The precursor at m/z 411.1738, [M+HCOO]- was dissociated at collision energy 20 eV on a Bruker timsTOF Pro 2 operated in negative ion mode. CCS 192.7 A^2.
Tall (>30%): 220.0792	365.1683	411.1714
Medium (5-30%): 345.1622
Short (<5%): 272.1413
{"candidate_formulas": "C19H24F2N2O3 (+0.3 ppm), C22H26N2OS (-2.7 ppm), C18H29ClF2O3 (-4.7 ppm), C14H27FN4O4S (+5.2 ppm); 59 CHNOPSFCl formulas within 10 ppm", "formula": "C19H24F2N2O3", "precursor_ion": "C20H25F2N2O5-", "fragments": "365.1683 C19H23F2N2O3-, 345.1622 C19H22FN2O3-", "neutral_losses": "CH2O2 (formic acid from the adduct) to 365.1683", "groups": "amide; benzene ring; piperidine; aryl fluoride", "smiles": "CNC(=O)C1CCN(C(=O)C2(c3ccc(F)cc3F)CCOCC2)CC1", "name": "1-[4-(2,4-difluorophenyl)oxane-4-carbonyl]-N-methylpiperidine-4-carboxamide"}
